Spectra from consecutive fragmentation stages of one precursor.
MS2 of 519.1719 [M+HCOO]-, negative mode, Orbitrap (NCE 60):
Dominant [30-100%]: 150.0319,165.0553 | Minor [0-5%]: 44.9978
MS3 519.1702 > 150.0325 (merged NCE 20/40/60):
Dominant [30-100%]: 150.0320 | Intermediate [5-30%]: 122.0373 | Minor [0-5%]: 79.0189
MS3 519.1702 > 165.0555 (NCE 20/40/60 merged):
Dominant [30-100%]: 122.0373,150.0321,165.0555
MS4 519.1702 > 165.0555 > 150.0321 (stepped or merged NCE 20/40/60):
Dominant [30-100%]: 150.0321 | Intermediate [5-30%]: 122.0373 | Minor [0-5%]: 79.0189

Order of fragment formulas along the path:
C22H31O14- -(C14H25O11)-> C8H6O3-
C22H31O14- -(C13H22O11)-> C9H9O3- -(CH3)-> C8H6O3-
Question: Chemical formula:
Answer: C21H30O12
Question: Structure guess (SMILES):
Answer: COc1cc(C(C)=O)ccc1OC1OC(COC2OC(C)C(O)C(O)C2O)C(O)C(O)C1O
